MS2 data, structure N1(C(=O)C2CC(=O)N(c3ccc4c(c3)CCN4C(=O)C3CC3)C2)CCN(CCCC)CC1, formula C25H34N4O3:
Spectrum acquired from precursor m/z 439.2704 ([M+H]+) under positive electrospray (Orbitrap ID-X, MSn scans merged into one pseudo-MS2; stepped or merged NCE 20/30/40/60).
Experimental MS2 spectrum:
# intense
147.092	215.118	225.160
# moderate
44.049	69.033	91.054	118.065	119.073	120.081	141.139	154.123	197.165	439.270
# faint
55.018	70.065	126.055
